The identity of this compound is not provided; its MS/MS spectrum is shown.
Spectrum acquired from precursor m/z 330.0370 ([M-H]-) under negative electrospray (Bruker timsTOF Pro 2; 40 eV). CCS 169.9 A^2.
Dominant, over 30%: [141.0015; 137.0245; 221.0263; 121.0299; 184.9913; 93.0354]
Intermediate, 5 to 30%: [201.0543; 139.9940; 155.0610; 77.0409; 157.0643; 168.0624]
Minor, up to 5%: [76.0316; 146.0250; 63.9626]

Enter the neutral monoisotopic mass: 331.0438
Precursor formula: C12H10F2N3O4S-
Dominant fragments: 184.9913 C7H5O4S-, 141.0015 C6H5O2S-, 121.0299 C7H5O2-
m/z 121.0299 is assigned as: C7H5O2-
Going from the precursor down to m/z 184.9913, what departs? C5H5F2N3
Give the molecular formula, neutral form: C12H11F2N3O4S
Determine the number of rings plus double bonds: 8
Identify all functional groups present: carboxylic acid; aniline nitrogen; sulfonamide; benzene ring; pyrazole
Which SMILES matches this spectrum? O=C(O)c1ccc(S(=O)(=O)Nc2cnn(CC(F)F)c2)cc1
What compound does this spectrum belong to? 4-{[1-(2,2-difluoroethyl)-1H-pyrazol-4-yl]sulfamoyl}benzoic acid
